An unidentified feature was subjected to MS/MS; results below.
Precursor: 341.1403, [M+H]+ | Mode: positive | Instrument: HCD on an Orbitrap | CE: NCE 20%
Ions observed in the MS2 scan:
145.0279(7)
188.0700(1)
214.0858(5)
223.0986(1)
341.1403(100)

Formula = C18H17FN4O2
Smiles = Cc1ncnc(N2CCN(C(=O)c3cc4ccccc4o3)CC2)c1F
